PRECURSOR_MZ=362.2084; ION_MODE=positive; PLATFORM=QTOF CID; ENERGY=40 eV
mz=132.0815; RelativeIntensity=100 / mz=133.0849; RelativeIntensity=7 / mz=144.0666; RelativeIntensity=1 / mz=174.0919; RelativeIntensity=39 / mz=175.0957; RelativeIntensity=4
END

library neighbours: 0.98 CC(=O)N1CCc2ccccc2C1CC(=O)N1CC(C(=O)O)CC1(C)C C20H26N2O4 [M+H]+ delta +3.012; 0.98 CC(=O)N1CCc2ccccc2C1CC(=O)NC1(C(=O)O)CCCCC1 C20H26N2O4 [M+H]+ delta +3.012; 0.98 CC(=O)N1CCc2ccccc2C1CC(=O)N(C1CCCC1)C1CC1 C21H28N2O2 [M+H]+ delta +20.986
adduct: [M+H]+
formula: C19H27N3O4
fragments: 174.0919 C11H12NO+; 132.0815 C9H10N+
smiles: CC(=O)N1CCc2ccccc2C1CC(=O)N(CCN(C)C)CC(=O)O
